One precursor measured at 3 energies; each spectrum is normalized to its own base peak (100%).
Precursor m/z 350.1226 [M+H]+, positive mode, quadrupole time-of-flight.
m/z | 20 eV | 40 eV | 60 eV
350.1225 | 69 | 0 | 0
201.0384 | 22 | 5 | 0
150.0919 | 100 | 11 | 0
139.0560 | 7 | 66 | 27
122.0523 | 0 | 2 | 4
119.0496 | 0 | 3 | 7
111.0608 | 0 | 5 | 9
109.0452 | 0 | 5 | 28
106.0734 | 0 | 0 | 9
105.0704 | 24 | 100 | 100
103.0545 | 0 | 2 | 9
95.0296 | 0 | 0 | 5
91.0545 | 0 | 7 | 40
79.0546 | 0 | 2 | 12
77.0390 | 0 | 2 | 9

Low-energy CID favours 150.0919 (C9H12NO+), whereas high-energy CID favours 105.0704 (C8H9+).
{"fragments": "201.0384 C9H10FO2S+; 150.0919 C9H12NO+; 109.0452 C7H6F+; 105.0704 C8H9+; 91.0545 C7H7+; 79.0546 C6H7+", "formula": "C18H20FNO3S", "smiles": "Cc1cccc(CC(=O)NC(C)c2ccc(S(C)(=O)=O)c(F)c2)c1", "name": "N-[1-(3-fluoro-4-methanesulfonylphenyl)ethyl]-2-(3-methylphenyl)acetamide"}
